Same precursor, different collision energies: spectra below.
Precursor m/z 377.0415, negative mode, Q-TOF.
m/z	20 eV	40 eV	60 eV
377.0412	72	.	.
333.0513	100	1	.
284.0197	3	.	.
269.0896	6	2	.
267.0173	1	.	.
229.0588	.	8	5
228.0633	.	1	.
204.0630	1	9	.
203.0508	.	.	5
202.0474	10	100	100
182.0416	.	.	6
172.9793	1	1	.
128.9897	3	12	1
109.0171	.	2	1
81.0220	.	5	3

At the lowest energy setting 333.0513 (C16H11F2N2O2S-) is the base peak; at the highest, 202.0474 (C12H6F2N-) is.
adduct: [M-H]-
fragments: 333.0513 C16H11F2N2O2S-; 202.0474 C12H6F2N-
formula: C17H12F2N2O4S
smiles: O=C(O)c1cc(S(=O)(=O)Nc2ccc(F)cc2-c2ccc(F)cc2)c[nH]1
